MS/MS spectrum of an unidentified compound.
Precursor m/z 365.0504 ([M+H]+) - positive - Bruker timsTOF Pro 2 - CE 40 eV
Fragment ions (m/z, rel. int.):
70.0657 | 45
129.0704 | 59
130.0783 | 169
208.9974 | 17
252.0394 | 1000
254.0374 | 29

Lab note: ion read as [M+H]+, so M = 365.0504 - 1.0073 = 364.0431 Da.
Allowing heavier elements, C16H17BrN2O3 fits at +2.4 ppm (RDBE 9).
Sub-formulas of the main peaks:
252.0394 C12H15BrN+, loss of C4H3NO3
130.0783 C10H10+, loss of C6H8BrN2O3
129.0704 C10H9+, loss of C6H9BrN2O3
70.0657 C4H8N+, loss of C12H10BrNO3
Substructures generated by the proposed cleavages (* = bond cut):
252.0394 *CN1CCC(c2ccccc2Br)CC1
Record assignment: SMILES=O=C(O)c1coc(CN2CCC(c3ccccc3Br)CC2)n1; formula=C16H17BrN2O3
